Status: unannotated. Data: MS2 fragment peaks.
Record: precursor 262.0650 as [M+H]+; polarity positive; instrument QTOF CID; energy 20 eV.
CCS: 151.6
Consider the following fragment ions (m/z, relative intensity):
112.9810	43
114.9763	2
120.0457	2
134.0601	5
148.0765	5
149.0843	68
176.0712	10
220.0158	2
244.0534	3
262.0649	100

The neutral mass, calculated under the [M+H]+ assumption, is 262.0650 - 1.0073 = 261.0577 Da.
Candidate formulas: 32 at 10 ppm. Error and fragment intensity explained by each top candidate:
C7H14F2NO5P -0.2 ppm, 92%
C12H11N3O2S +2.0 ppm, 97%
C9H12FN3O3S -2.4 ppm, 96%
C10H13FNO4P +4.2 ppm, 97%
C5H14ClFN5O2P +7.5 ppm, 97%
Candidate C12H11N3O2S preferred (+2.0 ppm, RDBE 9); candidates such as C10H13FNO4P achieve the same coverage only with more heteroatom kinds.
Fragment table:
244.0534 C12H10N3OS+, loss of water (H2O)
176.0712 C10H10NO2+, loss of C2H2N2S
149.0843 C9H11NO+, loss of C3HN2OS
148.0765 C9H10NO+, loss of C3H2N2OS
134.0601 C8H8NO+, loss of C4H4N2OS
112.9810 C3HN2OS+, loss of C9H11NO
Pieces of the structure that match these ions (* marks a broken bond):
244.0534 *CC(C)N(C(=O)c1cnsn1)c1ccccc1*
176.0712 *C(=O)N1c2ccccc2OCC1C
149.0843 *N1c2ccccc2OCC1C
148.0765 *N1c2ccccc2OCC1C
In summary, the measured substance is CC1COc2ccccc2N1C(=O)c1cnsn1, of composition C12H11N3O2S.
